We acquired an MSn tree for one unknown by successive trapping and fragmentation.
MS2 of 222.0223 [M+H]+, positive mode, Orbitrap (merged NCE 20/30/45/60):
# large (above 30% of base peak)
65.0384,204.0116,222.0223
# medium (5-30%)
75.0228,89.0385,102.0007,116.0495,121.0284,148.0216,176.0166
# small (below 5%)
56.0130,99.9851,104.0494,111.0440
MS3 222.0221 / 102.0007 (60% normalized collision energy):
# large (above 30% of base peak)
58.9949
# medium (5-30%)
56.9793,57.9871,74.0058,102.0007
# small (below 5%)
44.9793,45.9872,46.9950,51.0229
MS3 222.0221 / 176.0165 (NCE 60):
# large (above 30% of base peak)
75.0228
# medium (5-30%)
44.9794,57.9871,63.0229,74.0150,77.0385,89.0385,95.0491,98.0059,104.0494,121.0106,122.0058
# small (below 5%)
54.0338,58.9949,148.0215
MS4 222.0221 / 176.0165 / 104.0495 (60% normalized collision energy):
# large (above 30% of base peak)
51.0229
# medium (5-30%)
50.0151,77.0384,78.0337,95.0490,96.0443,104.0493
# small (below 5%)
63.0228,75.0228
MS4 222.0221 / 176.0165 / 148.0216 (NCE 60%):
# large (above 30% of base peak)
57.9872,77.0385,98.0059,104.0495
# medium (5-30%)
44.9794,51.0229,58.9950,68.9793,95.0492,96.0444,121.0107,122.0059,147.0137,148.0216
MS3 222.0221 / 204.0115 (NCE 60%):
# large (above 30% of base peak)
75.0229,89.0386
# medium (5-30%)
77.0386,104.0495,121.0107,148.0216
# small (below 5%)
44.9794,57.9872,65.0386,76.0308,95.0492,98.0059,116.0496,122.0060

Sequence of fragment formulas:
C10H8NO3S+, minus C7H4O2 gives C3H4NOS+
C10H8NO3S+, minus CH2O2 gives C9H6NOS+, minus CO gives C8H6NS+
C10H8NO3S+, minus H2O gives C10H6NO2S+
Give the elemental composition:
C10H7NO3S
Structure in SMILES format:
O=C(O)c1cccc(Oc2nccs2)c1
What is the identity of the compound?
3-(1,3-thiazol-2-yloxy)benzoic acid
